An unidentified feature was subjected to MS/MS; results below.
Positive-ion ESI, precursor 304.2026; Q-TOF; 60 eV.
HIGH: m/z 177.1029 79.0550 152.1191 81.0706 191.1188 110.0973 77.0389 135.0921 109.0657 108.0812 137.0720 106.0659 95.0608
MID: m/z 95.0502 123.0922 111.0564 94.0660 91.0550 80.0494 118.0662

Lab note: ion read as [M+H]+, so M = 304.2026 - 1.0073 = 303.1953 Da.
For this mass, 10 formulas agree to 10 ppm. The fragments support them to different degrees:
C10H25N9S -0.1 ppm, 71%
C17H25N3O2 +2.1 ppm, 100%
C15H30NO3P -3.3 ppm, 75%
C10H22FN9O +7.2 ppm, 89%
C17H25N3O2 (+2.1 ppm, RDBE 7) gives the best fit to the product ions.
Sub-formulas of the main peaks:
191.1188 C11H15N2O+, loss of C6H11NO
177.1029 C10H13N2O+, loss of C7H13NO
152.1191 C8H14N3+, loss of C9H12O2
135.0921 C8H11N2+, loss of C9H15NO2
110.0973 C7H12N+, loss of C10H14N2O2
109.0657 C7H9O+, loss of C10H17N3O
108.0812 C7H10N+, loss of C10H16N2O2
81.0706 C6H9+, loss of C11H17N3O2
79.0550 C6H7+, loss of C11H19N3O2
Possible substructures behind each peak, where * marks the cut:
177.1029 *C1CCCC1(*)c1nnc(C2CC2)o1
110.0973 *N1CC2CCCC2(*)C1
108.0812 *N1CC2CCCC2(*)C1
Best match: CC(C)(C)C(=O)N1CC2CCCC2(c2nnc(C3CC3)o2)C1 [C17H25N3O2]
